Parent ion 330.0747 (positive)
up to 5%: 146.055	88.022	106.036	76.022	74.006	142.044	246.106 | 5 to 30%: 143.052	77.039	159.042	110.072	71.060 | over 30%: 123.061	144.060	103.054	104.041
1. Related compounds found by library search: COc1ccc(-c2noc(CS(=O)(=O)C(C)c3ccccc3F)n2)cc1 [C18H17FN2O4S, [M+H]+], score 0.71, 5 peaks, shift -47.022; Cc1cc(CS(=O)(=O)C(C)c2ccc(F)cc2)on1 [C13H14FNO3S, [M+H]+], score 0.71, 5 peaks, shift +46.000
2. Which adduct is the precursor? [M+H]+
3. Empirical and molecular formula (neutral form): C13H16FN3O2S2
4. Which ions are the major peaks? 143.052 C7H11OS+, 123.061 C8H8F+, 103.054 C8H7+, 77.039 C6H5+
5. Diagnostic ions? 77.039 = phenyl
6. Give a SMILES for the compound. CC(c1ccccc1F)S(=O)(=O)Cc1nsc(N(C)C)n1
7. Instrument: Bruker timsTOF Pro 2
8. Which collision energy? 40 eV
9. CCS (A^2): 167.7
